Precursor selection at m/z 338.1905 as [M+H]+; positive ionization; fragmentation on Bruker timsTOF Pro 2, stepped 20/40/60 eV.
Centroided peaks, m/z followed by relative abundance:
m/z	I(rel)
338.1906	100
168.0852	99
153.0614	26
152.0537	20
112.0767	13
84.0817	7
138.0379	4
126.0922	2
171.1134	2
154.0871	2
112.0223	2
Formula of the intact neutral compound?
C17H27N3O2S
Structure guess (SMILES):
CC(=O)N1CCC(C(=O)NC(C)c2nc(C(C)(C)C)cs2)CC1
Proper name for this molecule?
1-acetyl-N-[1-(4-tert-butyl-1,3-thiazol-2-yl)ethyl]piperidine-4-carboxamide
